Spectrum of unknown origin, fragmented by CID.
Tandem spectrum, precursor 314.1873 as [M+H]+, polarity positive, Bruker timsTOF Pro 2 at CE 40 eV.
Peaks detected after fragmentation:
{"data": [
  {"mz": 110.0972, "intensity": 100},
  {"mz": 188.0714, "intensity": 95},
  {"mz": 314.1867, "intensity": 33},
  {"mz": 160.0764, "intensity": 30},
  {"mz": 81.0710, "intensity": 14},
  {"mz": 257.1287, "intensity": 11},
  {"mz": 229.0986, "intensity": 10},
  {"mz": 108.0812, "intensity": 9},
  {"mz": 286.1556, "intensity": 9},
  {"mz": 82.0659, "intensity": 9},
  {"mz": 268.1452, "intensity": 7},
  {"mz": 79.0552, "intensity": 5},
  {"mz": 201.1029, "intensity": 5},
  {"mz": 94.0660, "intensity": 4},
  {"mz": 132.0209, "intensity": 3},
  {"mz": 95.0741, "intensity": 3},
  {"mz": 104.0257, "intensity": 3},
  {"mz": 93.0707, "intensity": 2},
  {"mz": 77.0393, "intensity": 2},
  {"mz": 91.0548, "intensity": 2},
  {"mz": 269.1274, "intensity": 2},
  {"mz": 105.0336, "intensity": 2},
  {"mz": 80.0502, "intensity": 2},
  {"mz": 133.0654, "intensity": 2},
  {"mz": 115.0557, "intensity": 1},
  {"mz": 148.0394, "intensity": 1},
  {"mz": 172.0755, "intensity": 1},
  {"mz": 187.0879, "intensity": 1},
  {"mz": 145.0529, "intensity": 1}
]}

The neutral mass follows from [M+H]+ as 314.1873 - 1.0073 = 313.1800 Da.
Entry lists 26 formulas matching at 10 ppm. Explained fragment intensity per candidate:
C18H23N3O2 +3.2 ppm, 94%
C8H21F2N9O2 +4.5 ppm, 86%
C13H24ClN7 +5.9 ppm, 90%
Chosen: C18H23N3O2. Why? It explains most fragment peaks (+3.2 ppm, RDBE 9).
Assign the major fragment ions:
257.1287 C15H17N2O2+, loss of C3H7N
188.0714 C11H10NO2+, loss of C7H14N2
160.0764 C10H10NO+, loss of C8H14N2O
110.0972 C7H12N+, loss of C11H12N2O2
81.0710 C6H9+, loss of C12H15N3O2
Structural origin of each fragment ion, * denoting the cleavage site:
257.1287 *C(=O)c1ccc(C(=O)NC23CCCN(CC2)C3)cc1
188.0714 *C(=O)c1ccc(C(=O)NC2CC2)cc1
160.0764 *c1ccc(C(=O)NC2CC2)cc1
110.0972 *C12CCCN(CC1)C2
The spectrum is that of N1-{1-azabicyclo[3.2.1]octan-5-yl}-N4-cyclopropylbenzene-1,4-dicarboxamide, C18H23N3O2, SMILES O=C(NC1CC1)c1ccc(C(=O)NC23CCCN(CC2)C3)cc1.
